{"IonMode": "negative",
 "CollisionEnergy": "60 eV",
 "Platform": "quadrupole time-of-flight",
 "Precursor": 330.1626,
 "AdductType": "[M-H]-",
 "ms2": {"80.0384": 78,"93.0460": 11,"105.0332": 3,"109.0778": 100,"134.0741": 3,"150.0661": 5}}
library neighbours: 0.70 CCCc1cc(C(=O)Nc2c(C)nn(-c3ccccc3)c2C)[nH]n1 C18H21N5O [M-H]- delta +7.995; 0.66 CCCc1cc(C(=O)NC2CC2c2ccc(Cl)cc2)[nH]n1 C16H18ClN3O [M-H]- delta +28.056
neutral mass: 331.1696
formula: C18H22FN3O2
groups: amide; benzene ring; pyrazole; aryl fluoride
smiles: CCCc1[nH]ncc1C(=O)NCC1CCOC1c1ccc(F)cc1
